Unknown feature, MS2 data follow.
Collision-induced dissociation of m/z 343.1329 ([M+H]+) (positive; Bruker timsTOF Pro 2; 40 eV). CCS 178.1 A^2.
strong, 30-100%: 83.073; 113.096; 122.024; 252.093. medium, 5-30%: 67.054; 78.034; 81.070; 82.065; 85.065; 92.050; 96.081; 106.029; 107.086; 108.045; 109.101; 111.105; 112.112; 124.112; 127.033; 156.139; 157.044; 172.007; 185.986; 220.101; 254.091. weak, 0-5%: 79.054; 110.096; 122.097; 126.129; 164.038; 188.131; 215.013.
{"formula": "C15H22N2O5S", "smiles": "CCCC1(COC)CCCN1S(=O)(=O)c1ccc(C(=O)O)nc1"}
